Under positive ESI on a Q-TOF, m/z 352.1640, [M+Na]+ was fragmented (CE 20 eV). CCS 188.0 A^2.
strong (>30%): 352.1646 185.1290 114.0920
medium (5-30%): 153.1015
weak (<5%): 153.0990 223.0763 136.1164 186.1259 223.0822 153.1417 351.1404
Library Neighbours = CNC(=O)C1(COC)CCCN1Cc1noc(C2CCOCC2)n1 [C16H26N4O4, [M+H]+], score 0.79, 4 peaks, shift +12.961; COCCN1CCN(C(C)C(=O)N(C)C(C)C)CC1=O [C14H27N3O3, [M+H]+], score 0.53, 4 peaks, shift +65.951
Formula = C18H23N3O3
Fragments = 185.1290 C9H17N2O2+; 153.1015 C8H13N2O+; 153.0990 C6H14N2NaO+; 114.0920 C6H12NO+
Smiles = CNC(=O)C1(COC)CCCN1Cc1cc(-c2ccccc2)on1
